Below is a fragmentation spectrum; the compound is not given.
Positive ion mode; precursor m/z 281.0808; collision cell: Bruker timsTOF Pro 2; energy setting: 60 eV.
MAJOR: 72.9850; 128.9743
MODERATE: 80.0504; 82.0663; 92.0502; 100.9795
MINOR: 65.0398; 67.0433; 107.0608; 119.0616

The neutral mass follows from [M+H]+ as 281.0808 - 1.0073 = 280.0735 Da.
Mass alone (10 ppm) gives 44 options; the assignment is C12H13ClN4O2, error +2.9 ppm, RDBE 8.
Diagnostic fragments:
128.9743 C5H2ClO2+, loss of C7H12N4
107.0608 C6H7N2+, loss of C6H7ClN2O2
100.9795 C4H2ClO+, loss of C8H12N4O
92.0502 C6H6N+, loss of C6H8ClN3O2
82.0663 C5H8N+, loss of C7H6ClN3O2
80.0504 C5H6N+, loss of C7H8ClN3O2
72.9850 C3H2Cl+, loss of C9H12N4O2
The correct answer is 5-[1-(5-chlorofuran-2-carbonyl)pyrrolidin-3-yl]-1H-pyrazol-4-amine, C12H13ClN4O2, SMILES C1(c2[nH]ncc2N)CCN(C(=O)c2ccc(Cl)o2)C1.
